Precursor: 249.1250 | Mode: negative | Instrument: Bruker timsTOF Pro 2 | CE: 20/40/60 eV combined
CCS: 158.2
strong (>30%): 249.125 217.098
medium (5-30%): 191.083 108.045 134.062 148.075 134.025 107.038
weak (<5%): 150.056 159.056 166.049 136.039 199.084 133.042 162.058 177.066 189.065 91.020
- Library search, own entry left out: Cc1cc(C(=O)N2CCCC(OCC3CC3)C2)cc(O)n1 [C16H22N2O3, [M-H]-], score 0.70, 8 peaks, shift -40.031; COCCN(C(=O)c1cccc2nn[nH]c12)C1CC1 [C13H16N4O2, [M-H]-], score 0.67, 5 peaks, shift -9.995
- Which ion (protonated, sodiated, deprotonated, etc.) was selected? [M-H]-
- Formula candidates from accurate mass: C13H18N2O3 (+2.1 ppm), C12H23ClO3 (-5.2 ppm), C11H15FN6 (-7.8 ppm), C13H21ClF2 (+9.2 ppm); 10 CHNOPSFCl formulas within 10 ppm
- Composition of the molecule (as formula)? C13H18N2O3
- Groups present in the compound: amide; methoxy; pyridine
- Resolved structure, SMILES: COCCN(C(=O)c1ccc(C)[nH]c1=O)C1CC1
- Can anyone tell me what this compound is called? N-cyclopropyl-N-(2-methoxyethyl)-6-methyl-2-oxo-1,2-dihydropyridine-3-carboxamide
